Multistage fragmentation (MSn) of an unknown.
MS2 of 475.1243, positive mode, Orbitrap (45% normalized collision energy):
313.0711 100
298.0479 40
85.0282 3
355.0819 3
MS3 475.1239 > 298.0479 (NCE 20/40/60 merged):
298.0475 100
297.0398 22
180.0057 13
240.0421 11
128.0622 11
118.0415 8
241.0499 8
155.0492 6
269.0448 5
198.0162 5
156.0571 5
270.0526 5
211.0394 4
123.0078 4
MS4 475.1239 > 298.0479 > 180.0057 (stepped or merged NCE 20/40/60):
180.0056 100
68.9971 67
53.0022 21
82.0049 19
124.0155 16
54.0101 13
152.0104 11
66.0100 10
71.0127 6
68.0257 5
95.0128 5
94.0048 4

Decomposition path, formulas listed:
C23H23O11+ -(C7H13O5)-> C16H10O6+
adduct	[M+H]+
formula	C23H22O11
class	Isoflavonoid O-glycosides
np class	Shikimates and Phenylpropanoids; Isoflavonoids
name	5-Methoxy-4'-(beta-D-glucopyranosyloxy)-6,7-(methylenedioxy)isoflavone
smiles	c12cc3occ(-c4ccc(OC5OC(CO)C(O)C(O)C5O)cc4)c(=O)c3c(OC)c1OCO2
